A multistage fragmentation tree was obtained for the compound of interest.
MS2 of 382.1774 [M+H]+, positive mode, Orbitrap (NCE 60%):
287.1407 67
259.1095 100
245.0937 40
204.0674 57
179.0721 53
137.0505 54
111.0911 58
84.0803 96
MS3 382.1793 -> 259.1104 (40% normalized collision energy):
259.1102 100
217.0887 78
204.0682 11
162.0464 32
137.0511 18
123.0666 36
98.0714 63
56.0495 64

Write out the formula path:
C19H21FN7O+ -(C7H9NO)-> C12H12FN6+
{"formula": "C19H20FN7O", "smiles": "N(c1ccc(F)cc1)c1nc(NN=Cc2ccco2)nc(N2CCCCC2)n1"}
